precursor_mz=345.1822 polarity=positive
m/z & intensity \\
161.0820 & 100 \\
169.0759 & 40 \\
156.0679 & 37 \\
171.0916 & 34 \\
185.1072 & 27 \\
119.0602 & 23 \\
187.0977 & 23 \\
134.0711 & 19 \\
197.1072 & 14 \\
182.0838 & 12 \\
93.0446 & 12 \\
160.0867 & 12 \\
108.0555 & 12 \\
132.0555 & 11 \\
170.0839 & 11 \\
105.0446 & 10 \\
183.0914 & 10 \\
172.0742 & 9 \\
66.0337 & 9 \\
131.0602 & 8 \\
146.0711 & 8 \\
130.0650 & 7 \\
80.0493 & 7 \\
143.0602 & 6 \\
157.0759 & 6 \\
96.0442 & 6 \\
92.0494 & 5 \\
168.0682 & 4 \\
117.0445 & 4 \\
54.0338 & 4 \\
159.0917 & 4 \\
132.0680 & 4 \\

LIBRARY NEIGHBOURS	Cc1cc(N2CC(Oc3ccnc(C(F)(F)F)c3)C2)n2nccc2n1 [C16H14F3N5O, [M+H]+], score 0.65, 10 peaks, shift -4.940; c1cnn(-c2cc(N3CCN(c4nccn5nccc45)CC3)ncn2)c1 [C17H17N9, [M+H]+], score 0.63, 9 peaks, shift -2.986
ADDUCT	[M+H]+
FORMULA	C20H20N6
FRAGMENTS	187.0977 C10H11N4+; 185.1072 C12H13N2+; 171.0916 C11H11N2+; 169.0759 C11H9N2+; 161.0820 C8H9N4+; 156.0679 C10H8N2+; 134.0711 C7H8N3+; 119.0602 C7H7N2+
SMILES	Cc1cc(N2CC(n3c(C4CC4)nc4ccccc43)C2)n2nccc2n1
INSTRUMENT	Orbitrap ID-X
COLLISION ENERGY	60% (normalized)
